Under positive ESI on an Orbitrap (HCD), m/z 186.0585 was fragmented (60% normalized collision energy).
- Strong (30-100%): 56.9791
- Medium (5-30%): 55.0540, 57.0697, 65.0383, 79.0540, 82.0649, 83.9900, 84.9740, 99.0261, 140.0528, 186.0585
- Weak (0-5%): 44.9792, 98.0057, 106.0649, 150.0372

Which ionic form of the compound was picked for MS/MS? [M+H]+. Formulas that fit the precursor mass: C6H5F2N5 (-0.4 ppm), C8H11NO2S (+0.9 ppm). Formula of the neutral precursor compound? C8H11NO2S. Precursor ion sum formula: C8H12NO2S+. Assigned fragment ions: 140.0528 C7H10NS+; 83.9900 C3H2NS+; 57.0697 C4H9+; 55.0540 C4H7+. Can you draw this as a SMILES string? CC(C)Cc1nc(C(=O)O)cs1.
